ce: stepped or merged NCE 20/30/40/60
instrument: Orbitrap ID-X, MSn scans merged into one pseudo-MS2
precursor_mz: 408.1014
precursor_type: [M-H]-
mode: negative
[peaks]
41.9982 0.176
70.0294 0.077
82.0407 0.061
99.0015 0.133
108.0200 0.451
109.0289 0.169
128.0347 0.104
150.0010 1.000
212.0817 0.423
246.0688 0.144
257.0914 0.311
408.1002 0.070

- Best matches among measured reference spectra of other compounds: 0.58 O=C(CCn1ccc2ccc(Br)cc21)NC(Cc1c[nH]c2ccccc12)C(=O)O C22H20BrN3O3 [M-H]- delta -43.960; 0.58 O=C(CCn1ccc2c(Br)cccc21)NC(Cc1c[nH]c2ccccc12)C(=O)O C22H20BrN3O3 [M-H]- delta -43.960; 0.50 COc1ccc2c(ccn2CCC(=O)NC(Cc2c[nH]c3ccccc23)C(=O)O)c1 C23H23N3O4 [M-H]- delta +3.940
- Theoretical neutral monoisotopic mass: 409.1096
- What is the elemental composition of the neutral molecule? C21H19N3O4S
- Main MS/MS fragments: 109.0289 C6H5O2-; 99.0015 C3H3N2S-; 41.9982 CNO-
